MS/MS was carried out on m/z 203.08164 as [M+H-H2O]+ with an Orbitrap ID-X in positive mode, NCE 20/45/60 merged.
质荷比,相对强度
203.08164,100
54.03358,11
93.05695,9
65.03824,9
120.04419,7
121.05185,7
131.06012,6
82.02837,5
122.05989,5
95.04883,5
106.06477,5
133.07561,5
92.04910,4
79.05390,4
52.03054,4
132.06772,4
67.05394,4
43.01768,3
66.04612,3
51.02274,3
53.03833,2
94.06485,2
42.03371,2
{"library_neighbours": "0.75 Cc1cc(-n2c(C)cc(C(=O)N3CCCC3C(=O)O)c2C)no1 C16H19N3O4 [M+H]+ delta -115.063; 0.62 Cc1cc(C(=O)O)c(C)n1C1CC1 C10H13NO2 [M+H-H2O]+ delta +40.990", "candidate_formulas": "C11H12N2O3 (+0.6 ppm), C9H14F2N2S (+1.6 ppm), C6H13ClN6O (+4.5 ppm), C8H13FN2O4 (-4.6 ppm)", "formula": "C11H12N2O3", "smiles": "Cc1cc(-n2c(C)cc(C(=O)O)c2C)no1"}
